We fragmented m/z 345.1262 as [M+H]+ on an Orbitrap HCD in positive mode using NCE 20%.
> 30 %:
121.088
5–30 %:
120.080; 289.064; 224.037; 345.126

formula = C18H20N2O3S
precursor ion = C18H21N2O3S+
groups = amide, aniline nitrogen, sulfonamide, benzene ring
smiles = Cc1cccc(C)c1NS(=O)(=O)c1ccc(NC(=O)C2CC2)cc1
